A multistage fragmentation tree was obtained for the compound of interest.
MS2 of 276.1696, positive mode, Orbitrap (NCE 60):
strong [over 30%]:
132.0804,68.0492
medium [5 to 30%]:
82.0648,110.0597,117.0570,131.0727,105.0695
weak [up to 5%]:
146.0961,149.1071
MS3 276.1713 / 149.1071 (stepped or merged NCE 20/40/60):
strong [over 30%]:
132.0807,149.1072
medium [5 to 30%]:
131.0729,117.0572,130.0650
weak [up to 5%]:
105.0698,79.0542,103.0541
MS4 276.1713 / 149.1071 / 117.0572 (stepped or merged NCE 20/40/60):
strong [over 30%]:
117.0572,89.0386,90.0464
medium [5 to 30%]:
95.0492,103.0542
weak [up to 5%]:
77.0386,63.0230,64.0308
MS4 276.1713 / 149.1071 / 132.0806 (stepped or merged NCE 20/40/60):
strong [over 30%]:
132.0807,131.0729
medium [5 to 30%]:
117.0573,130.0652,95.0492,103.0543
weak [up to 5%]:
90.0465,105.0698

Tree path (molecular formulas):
C15H22N3O2+, minus C6H9NO2 gives C9H13N2+, minus CH6N gives C8H7N+
C15H22N3O2+, minus C6H9NO2 gives C9H13N2+, minus H3N gives C9H10N+
Adduct: [M+H]+
Formula: C15H21N3O2
Smiles: O=C(CC1CNCC1O)NCc1cncc2c1CCC2
